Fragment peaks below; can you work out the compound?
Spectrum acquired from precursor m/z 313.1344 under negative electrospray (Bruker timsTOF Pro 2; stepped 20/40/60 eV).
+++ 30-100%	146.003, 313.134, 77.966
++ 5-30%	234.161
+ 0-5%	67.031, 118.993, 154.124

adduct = [M-H]-
formula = C13H22N4O3S
smiles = n1cc(S(N)(=O)=O)cn1CCC(=O)NC1CCCC(C)C1
